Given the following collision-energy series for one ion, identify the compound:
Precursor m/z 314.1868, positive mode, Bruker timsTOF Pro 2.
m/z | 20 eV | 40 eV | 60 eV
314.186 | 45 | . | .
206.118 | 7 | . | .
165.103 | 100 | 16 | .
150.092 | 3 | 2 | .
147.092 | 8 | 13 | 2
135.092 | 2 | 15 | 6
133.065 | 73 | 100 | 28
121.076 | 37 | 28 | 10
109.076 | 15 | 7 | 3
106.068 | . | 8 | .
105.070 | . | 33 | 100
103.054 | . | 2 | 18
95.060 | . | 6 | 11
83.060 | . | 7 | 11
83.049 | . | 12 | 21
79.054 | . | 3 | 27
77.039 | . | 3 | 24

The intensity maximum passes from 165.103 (C9H13N2O+) at low energy to 105.070 (C8H9+) at high energy.
{"adduct": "[M+H]+", "formula": "C18H23N3O2", "smiles": "Cc1cccc(C)c1C(=O)NC1CCOC(c2ccnn2C)C1"}
